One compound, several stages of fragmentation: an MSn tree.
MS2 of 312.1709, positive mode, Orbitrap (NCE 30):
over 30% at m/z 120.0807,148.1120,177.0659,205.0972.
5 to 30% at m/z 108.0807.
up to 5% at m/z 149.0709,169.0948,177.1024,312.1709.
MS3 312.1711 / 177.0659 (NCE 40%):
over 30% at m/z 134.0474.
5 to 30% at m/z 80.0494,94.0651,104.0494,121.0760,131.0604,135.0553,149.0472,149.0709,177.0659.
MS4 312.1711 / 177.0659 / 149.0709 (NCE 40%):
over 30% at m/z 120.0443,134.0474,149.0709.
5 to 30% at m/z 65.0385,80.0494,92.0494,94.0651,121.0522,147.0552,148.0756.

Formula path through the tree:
C18H22N3O2+, minus C9H13N gives C9H9N2O2+, minus CO gives C8H9N2O+
1. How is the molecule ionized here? [M+H]+
2. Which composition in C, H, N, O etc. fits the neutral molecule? C18H21N3O2
3. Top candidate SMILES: CN(CCCNc1cccc2c1NC(=O)CO2)c1ccccc1
